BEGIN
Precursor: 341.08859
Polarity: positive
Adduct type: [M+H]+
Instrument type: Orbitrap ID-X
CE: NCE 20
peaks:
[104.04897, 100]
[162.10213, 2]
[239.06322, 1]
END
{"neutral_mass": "340.0816", "formula": "C17H16N4S2", "fragments": "104.04897 C7H6N+", "rdbe": "12", "smiles": "c1ccc(N=C2SC(=NN(C)C)SC2=Nc2ccccc2)cc1"}
